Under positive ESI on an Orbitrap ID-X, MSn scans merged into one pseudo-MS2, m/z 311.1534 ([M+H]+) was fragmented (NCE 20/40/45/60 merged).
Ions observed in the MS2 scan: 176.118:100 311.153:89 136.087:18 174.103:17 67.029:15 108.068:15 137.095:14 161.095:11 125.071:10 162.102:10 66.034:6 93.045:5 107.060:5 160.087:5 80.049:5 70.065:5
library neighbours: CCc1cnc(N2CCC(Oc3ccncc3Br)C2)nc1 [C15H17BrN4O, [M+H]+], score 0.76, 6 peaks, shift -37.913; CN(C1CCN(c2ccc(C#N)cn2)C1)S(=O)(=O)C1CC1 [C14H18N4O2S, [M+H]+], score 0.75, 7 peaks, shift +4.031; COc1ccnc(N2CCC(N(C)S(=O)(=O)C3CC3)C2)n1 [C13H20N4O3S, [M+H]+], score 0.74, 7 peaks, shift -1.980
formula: C14H22N4O2S
precursor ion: C14H23N4O2S+
rdbe: 6
smiles: Cc1cc(C)nc(N2CCC(N(C)S(=O)(=O)C3CC3)C2)n1
